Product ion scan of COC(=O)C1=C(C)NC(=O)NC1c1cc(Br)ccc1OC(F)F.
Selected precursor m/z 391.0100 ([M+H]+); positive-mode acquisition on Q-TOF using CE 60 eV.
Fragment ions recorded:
85.0282:40
141.0577:43
142.0421:100
220.9609:22
221.9736:19
248.9524:21
250.9538:35
